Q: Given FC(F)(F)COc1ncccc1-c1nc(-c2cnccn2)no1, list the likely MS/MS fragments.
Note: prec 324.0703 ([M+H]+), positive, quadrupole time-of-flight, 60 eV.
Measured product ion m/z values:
* 76.018 <19> C5H2N+
* 78.034 <8> C5H4N+
* 93.021 <6>
* 96.024 <100>
* 101.020 <5>
* 122.035 <8>
* 124.020 <6>
* 126.035 <6>
* 128.031 <9> C6H4F2N+
* 156.026 <5> C7H4F2NO+
* 176.033 <15> C7H5F3NO+
* 204.027 <7>
Ion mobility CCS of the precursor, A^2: 159.1
